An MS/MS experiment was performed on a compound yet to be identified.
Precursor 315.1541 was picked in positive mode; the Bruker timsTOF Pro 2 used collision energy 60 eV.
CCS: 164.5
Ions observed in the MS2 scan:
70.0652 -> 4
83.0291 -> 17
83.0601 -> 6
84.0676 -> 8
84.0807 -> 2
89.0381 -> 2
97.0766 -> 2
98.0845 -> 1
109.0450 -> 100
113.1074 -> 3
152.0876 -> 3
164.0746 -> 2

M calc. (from [M+H]+): 315.1541 - 1.0073 = 314.1468 Da
Formula: C15H23FN2O2S, +1.3 ppm, RDBE 5 (one of 39 candidates at 10 ppm).
Identify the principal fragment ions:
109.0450 C7H6F+, loss of C8H18N2O2S; fluorobenzyl
84.0676 C4H8N2+, loss of C11H16FO2S
83.0601 C4H7N2+, loss of C11H17FO2S
70.0652 C4H8N+, loss of C11H16FNO2S
Annotated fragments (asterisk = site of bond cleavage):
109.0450 *Cc1ccccc1F
84.0676 *N1CCN(*)CC1
83.0601 *N1CCN(*)CC1
The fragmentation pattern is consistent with CCS(=O)(=O)CCN1CCN(Cc2ccccc2F)CC1, formula C15H23FN2O2S.
